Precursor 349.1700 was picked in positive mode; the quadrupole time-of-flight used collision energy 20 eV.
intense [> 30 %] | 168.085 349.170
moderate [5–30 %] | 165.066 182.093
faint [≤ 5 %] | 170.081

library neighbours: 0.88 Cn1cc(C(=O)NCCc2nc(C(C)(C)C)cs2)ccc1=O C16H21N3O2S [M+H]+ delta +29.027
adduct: [M+H]+
formula: C17H24N4O2S
fragments: 182.093 C8H12N3O2+, 168.085 C9H14NS+, 165.066 C8H9N2O2+
rdbe: 8
smiles: C(C)(C)(C)c1csc(C(C)NC(=O)c2c(C)c(C)nn(C)c2=O)n1
